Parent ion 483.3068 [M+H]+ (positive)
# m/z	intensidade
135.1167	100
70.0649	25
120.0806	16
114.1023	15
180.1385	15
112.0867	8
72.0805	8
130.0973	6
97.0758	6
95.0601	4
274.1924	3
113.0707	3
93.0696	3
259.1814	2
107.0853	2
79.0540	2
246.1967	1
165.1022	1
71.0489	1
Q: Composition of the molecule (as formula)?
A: C26H38N6O3
Q: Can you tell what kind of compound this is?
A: Carboxylic acids and derivatives / Amino acids, peptides, and analogues
Q: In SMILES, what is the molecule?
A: NC(=O)C(Cc1ccccc1)NC(=O)C(CCCN=C(N)N)NC(=O)C12CC3CC(CC(C3)C1)C2
Q: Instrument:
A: Orbitrap ID-X
Q: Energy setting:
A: NCE 60%
